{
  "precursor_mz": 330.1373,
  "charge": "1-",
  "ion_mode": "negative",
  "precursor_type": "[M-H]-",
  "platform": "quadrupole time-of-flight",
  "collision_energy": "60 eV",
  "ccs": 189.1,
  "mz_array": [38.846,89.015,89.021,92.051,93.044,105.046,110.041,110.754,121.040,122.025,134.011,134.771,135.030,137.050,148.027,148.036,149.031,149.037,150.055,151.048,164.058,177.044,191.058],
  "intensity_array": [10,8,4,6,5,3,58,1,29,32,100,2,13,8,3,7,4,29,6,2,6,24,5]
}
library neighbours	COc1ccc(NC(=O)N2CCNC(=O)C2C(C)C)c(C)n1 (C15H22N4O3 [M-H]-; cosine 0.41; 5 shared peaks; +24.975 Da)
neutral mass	331.1445
formula	C16H18FN5O2
fragments	122.025 C6H4NO2-; 121.040 C6H5N2O-; 110.041 C6H5FN-
smiles	CN(C(=O)Cc1cnnn1C)C1CCN(c2ccccc2F)C1=O
name	N-[1-(2-fluorophenyl)-2-oxopyrrolidin-3-yl]-N-methyl-2-(1-methyl-1H-1,2,3-triazol-5-yl)acetamide
